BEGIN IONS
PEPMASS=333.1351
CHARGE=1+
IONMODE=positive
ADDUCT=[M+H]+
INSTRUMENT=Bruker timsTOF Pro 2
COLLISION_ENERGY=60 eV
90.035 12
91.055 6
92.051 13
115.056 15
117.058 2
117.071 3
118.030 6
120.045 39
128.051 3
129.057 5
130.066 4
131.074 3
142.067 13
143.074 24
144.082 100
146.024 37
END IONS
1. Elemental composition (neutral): C19H16N4O2
2. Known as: 2-(6-methyl-1H-indol-3-yl)-N-[4-(1,3,4-oxadiazol-2-yl)phenyl]acetamide
3. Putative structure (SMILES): Cc1ccc2c(CC(=O)Nc3ccc(-c4nnco4)cc3)c[nH]c2c1
